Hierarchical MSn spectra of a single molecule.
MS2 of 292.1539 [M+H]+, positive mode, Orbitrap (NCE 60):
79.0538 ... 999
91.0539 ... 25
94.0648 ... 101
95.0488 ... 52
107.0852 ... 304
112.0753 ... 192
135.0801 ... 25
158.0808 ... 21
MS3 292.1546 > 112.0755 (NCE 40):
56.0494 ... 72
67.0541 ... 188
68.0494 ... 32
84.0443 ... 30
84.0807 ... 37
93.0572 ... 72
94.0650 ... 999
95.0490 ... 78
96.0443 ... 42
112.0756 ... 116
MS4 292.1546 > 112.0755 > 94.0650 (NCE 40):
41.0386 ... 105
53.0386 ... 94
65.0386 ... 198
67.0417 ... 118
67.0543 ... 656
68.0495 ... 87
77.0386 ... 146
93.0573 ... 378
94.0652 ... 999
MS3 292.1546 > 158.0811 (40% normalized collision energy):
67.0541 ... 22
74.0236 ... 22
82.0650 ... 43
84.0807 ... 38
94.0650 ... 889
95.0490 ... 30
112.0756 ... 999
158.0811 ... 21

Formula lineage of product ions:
C16H22NO4+ -(C10H12O3)-> C6H10NO+ -(H2O)-> C6H8N+
C16H22NO4+ -(C9H10O)-> C7H12NO3+
FORMULA	C16H21NO4
SMILES	C12C=CC(CC1)CC2C(=O)N1C(C(=O)O)CC2OCCC21
